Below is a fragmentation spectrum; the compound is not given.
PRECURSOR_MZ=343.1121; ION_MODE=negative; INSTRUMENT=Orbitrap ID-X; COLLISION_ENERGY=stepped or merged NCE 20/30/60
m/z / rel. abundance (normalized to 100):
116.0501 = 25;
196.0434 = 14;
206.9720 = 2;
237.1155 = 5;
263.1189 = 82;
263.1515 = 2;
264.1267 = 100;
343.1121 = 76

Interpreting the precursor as [M-H]- gives M = 343.1121 + 1.0073, i.e. 344.1194 Da.
Mass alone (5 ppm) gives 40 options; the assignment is C18H20N2O3S, error -0.3 ppm, RDBE 10.
My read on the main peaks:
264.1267 C17H16N2O-, loss of CH3O2S
263.1189 C17H15N2O-, loss of CH4O2S
237.1155 C16H15NO-, loss of C2H4NO2S
196.0434 C9H10NO2S-, loss of C9H9NO
116.0501 C8H6N-, loss of C10H13NO3S
Fragment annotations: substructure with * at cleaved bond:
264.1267 *N1CCc2cc(C(=O)Nc3ccc(CC)cc3)ccc21
263.1189 *N1CCc2cc(C(=O)Nc3ccc(CC)cc3)ccc21
237.1155 *Cc1cc(C(=O)Nc2ccc(CC)cc2)ccc1*
196.0434 *c1ccc2c(c1)CCN2S(C)(=O)=O
Result: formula C18H20N2O3S, SMILES CCc1ccc(NC(=O)c2ccc3c(c2)CCN3S(C)(=O)=O)cc1
